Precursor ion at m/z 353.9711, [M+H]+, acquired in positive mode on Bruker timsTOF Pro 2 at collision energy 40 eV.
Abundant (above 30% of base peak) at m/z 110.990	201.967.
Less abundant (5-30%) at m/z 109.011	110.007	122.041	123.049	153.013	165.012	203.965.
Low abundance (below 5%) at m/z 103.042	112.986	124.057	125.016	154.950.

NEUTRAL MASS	352.9634
PRECURSOR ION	C13H10BrFN3OS+
FRAGMENTS	201.967 C7H6BrFN+; 165.012 C7H5N2OS+; 122.041 C7H5FN+
FORMULA	C13H9BrFN3OS
RDBE	10
GROUPS	aniline nitrogen; benzene ring; thiophene; aryl fluoride; aryl bromide
SMILES	Brc1cccc(F)c1NCc1nnc(-c2cccs2)o1
